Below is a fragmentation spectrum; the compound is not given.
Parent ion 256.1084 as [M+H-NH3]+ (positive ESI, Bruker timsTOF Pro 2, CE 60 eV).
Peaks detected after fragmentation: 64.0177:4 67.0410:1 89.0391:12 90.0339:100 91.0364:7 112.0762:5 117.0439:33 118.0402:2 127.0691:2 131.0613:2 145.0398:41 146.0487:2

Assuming [M+H-NH3]+, what neutral mass results? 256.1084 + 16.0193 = 272.1277 Da.
How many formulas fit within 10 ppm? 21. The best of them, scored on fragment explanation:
C14H16N4O2 +1.3 ppm, 99%
C11H17FN4O3 -2.9 ppm, 80%
C9H17ClN8 +4.4 ppm, 96%
C12H21N2O3P -4.8 ppm, 97%
C13H21ClN2O2 -5.4 ppm, 80%
The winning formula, C14H16N4O2, shows a +1.3 ppm deviation and RDBE 9.
Reading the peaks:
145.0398 C8H5N2O+, loss of C6H9NO
117.0439 C7H5N2+, loss of C7H9NO2
112.0762 C6H10NO+, loss of C8H4N2O
90.0339 C6H4N+, loss of C8H10N2O2
64.0177 C4H2N+, loss of C10H12N2O2
Assign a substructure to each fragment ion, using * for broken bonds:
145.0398 *C(=O)c1n[nH]c2ccccc12
117.0439 *c1n[nH]c2ccccc12
Compound: 1-(1H-indazole-3-carbonyl)piperidine-3-carboxamide. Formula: C14H16N4O2. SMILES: [nH]1nc(C(=O)N2CCCC(C(N)=O)C2)c2ccccc12.
Stereo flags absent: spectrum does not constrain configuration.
